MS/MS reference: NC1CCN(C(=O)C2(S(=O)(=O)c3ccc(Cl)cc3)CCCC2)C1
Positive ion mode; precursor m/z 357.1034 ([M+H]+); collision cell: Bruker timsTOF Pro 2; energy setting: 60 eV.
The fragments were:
158.967 100 C6H4ClOS+
95.050 83 C6H7O+
130.972 55 C5H4ClS+
111.000 27 C6H4Cl+
87.092 18 C4H11N2+
85.076 18 C4H9N2+
96.057 16 C6H8O+
85.040 11 C3H5N2O+
Ion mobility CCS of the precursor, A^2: 181.1
